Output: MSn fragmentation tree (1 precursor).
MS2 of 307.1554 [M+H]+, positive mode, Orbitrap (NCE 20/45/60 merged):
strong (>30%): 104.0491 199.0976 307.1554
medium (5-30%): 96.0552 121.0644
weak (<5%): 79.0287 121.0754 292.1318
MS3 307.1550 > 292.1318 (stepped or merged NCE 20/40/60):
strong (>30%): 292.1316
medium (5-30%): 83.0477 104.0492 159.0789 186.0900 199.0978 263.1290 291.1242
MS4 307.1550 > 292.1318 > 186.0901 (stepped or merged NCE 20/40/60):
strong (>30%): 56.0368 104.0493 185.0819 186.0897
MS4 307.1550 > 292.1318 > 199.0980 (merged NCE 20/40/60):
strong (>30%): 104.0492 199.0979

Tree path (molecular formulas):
C18H19N4O+ -(CH3)-> C17H16N4O+ -(C7H6O)-> C10H10N4+
C18H19N4O+ -(CH3)-> C17H16N4O+ -(C6H5O)-> C11H11N4+
Composition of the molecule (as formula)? C18H18N4O
Canonical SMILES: COc1ccc(Cc2c(N)nc(-c3ccccc3)nc2N)cc1
